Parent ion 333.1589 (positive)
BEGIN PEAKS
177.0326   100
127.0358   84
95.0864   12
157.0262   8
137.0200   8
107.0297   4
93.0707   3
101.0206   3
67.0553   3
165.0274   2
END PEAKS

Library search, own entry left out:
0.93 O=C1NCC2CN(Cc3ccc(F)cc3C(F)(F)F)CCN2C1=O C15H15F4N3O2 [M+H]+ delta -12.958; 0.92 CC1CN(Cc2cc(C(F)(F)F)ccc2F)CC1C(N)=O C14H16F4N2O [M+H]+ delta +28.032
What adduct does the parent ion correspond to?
[M+H]+
Determine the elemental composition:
C16H20F4N2O
Composition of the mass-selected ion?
C16H21F4N2O+
Fragment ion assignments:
177.0326 C8H5F4+, 157.0262 C8H4F3+, 137.0200 C8H3F2+, 127.0358 C7H5F2+, 107.0297 C7H4F+, 95.0864 C7H11+
Structure, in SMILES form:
NC(=O)C1CCC(CNCc2ccc(F)c(C(F)(F)F)c2)CC1
Common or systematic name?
4-[({[4-fluoro-3-(trifluoromethyl)phenyl]methyl}amino)methyl]cyclohexane-1-carboxamide
Instrument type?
Bruker timsTOF Pro 2
Energy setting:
60 eV
Collision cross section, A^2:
182.8
